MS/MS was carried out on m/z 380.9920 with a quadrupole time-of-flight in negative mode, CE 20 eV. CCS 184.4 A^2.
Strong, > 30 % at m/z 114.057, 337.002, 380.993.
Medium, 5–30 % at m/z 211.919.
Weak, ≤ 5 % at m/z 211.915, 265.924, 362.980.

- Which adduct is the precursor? [M-H]-
- Neutral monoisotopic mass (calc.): 381.9987
- Neutral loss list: H2O (water) to 362.980; CO2 (carbon dioxide) to 337.002
- Formula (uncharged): C15H15BrN2O3S
- In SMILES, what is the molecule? O=C(O)C1CCCN1C(=O)CCc1nc2cc(Br)ccc2s1
